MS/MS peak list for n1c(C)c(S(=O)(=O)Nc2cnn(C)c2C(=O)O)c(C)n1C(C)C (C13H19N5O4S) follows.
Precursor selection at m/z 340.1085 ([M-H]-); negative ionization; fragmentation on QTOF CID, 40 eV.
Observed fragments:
94.053 4
95.062 15
136.088 3
136.100 2
137.109 68
158.016 16
159.024 5
200.063 4
201.071 100
254.072 34
281.095 11
296.119 47
Ion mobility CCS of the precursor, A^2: 169.4
